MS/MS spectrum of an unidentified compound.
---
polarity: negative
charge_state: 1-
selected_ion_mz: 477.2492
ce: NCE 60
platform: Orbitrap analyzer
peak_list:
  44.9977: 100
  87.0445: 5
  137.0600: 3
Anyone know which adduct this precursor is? [M+HCOO]-. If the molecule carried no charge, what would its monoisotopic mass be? 432.2512. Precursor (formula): C26H37O8-. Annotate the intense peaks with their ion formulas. 87.0445 C4H7O2-; 44.9977 CHO2-. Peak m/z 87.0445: C4H7O2-. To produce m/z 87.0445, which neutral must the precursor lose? C22H30O6. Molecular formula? C25H36O6. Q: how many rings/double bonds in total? 8. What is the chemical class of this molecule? Steroids and steroid derivatives / Hydroxysteroids. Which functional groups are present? ester; ketone; alcohol; steroid-type tetracycle. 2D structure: CCCC(=O)OC1(C(=O)CO)CCC2C3CCC4=CC(=O)CCC4(C)C3C(O)CC21C. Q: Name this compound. hydrocortisone butyrate.
